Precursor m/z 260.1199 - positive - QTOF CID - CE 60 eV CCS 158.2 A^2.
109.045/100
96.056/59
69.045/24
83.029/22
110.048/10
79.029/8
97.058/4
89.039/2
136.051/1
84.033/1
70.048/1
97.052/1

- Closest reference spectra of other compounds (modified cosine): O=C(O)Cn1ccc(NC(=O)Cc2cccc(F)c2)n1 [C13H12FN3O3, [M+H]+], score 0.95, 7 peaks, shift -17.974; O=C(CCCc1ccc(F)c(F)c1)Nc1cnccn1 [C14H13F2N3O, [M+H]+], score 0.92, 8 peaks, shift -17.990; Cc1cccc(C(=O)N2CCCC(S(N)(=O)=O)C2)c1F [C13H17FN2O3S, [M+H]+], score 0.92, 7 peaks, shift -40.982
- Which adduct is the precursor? [M+H]+
- Neutral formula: C14H14FN3O
- Which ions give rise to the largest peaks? 109.045 C7H6F+, 96.056 C4H6N3+, 79.029 C4H3N2+
- Proposed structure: CC(Cc1cccc(F)c1)C(=O)Nc1cnccn1
